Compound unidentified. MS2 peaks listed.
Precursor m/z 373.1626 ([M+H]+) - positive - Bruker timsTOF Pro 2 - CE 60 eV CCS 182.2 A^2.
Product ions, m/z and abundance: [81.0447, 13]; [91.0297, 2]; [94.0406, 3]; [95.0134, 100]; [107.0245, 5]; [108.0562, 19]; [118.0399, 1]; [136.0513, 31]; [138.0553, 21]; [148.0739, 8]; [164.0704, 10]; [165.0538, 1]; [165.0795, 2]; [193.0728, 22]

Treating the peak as [M+H]+ leaves a neutral of 373.1626 - 1.0073 = 372.1553 Da.
Q: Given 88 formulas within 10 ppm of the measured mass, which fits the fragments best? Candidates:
C14H21FN6O5 -1.1 ppm, 100%
C17H20N6O4 +1.9 ppm, 100%
C15H25N4O5P -2.5 ppm, 100%
C16H25ClN4O4 -3.0 ppm, 100%
C17H28N2O3S2 +3.2 ppm, 100%
Parsimony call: C17H20N6O4 (+1.9 ppm, RDBE 11) beats C14H21FN6O5, which covers the fragments equally but needs more heteroatom kinds.
Working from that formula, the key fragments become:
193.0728 C8H9N4O2+, loss of C9H12N2O2
164.0704 C9H10NO2+, loss of C8H11N5O2
138.0553 C7H8NO2+, loss of C10H13N5O2
95.0134 C5H3O2+, loss of C12H18N6O2
81.0447 C4H5N2+, loss of C13H16N4O4
Possible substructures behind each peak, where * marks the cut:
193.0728 *Cc1nc2c([nH]1)c(=O)n(C)c(=O)n2C
164.0704 *CCN(CC*)C(=O)c1ccco1
95.0134 *C(=O)c1ccco1
81.0447 *N1CCN(*)CC1
Formula C17H20N6O4 - structure Cn1c(=O)c2[nH]c(CN3CCN(C(=O)c4ccco4)CC3)nc2n(C)c1=O.
